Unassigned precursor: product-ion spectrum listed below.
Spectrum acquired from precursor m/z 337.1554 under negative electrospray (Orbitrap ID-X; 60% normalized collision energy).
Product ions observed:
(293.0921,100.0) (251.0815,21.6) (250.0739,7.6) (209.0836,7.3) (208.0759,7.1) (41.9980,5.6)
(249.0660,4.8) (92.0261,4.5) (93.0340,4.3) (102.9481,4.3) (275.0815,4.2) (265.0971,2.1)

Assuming [M-H]-, what neutral mass results? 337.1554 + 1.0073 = 338.1627 Da.
Note: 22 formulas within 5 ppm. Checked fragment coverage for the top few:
C10H20F2N8O3 +0.1 ppm, 87%
C12H23F5N2O3 -0.6 ppm, 83%
C20H22N2O3 -1.1 ppm, 95%
C11H24FN6O3P -1.4 ppm, 89%
C12H24ClFN6O2 -1.9 ppm, 87%
Chosen: C20H22N2O3. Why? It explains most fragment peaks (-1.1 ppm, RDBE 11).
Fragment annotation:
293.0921 C17H13N2O3-, loss of C3H8
251.0815 C15H11N2O2-, loss of C5H10O
250.0739 C15H10N2O2-, loss of C5H11O
209.0836 C14H11NO-, loss of C6H10NO2
208.0759 C14H10NO-, loss of C6H11NO2
Candidate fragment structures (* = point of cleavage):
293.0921 *Oc1ccc(C(=O)Nc2ccc3c(c2)N(C(C)=O)CC3)cc1
251.0815 *Oc1ccc(C(=O)Nc2ccc3c(c2)N(*)CC3)cc1
250.0739 *Oc1ccc(C(=O)Nc2ccc3c(c2)N(*)CC3)cc1
The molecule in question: N-(1-acetyl-2,3-dihydro-1H-indol-6-yl)-4-(propan-2-yloxy)benzamide (C20H22N2O3), SMILES CC(=O)N1CCc2ccc(NC(=O)c3ccc(OC(C)C)cc3)cc21.
